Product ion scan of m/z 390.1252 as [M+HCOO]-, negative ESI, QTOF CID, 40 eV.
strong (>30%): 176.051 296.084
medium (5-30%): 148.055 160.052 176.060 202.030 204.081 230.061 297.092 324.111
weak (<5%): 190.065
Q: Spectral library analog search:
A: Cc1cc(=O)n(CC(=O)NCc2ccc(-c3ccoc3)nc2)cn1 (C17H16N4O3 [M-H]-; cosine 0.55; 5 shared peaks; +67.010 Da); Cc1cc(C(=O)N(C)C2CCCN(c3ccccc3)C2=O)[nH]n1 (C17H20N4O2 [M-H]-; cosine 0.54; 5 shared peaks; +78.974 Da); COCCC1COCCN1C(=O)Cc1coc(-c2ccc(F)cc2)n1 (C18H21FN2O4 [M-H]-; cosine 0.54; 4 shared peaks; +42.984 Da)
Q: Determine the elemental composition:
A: C18H17F2N3O2
Q: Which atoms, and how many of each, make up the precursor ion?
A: C19H18F2N3O4-
Q: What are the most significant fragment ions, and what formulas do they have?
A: 296.084 C16H11FN3O2-; 176.051 C10H7FNO-
Q: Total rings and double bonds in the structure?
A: 11
Q: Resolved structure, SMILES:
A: O=C(CNC(=O)C1(c2ccc(F)cc2F)CCC1)Nc1cccnc1
